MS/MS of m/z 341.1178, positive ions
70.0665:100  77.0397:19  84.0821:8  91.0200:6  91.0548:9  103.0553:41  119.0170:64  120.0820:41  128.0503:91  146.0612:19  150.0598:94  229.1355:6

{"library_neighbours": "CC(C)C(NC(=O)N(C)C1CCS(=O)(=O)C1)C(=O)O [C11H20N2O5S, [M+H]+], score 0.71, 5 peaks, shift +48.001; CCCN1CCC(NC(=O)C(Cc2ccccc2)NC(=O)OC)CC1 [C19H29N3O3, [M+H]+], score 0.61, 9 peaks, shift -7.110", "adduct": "[M+H]+", "neutral_mass": "340.1093", "formula": "C15H20N2O5S", "diagnostic_ions": "120.0820 = phenylalanine immonium; 91.0548 = benzyl/tropylium; 77.0397 = phenyl", "smiles": "CN(C(=O)NC(Cc1ccccc1)C(=O)O)C1CCS(=O)(=O)C1", "instrument": "Bruker timsTOF Pro 2", "collision_energy": "60 eV", "ccs": "170.8"}
